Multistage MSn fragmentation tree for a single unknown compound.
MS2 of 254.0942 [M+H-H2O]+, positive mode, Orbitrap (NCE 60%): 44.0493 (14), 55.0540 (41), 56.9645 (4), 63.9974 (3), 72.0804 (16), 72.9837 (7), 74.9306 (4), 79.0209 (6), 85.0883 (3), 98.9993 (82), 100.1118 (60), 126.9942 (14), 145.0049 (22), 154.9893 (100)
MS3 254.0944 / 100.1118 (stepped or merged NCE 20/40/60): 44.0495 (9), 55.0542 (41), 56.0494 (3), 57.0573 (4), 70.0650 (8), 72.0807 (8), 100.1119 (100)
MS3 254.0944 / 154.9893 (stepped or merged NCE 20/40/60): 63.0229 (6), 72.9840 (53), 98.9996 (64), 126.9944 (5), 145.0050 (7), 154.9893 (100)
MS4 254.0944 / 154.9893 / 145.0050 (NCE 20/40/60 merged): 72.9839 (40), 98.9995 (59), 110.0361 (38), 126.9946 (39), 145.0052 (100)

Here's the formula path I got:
C13H17ClNO2+, minus C7H3ClO2 gives C6H14N+
C13H17ClNO2+, minus C6H13N gives C7H4ClO2+
FORMULA	C13H18ClNO3
SMILES	CCN(CC(C)(C)O)C(=O)c1cc(Cl)ccc1O
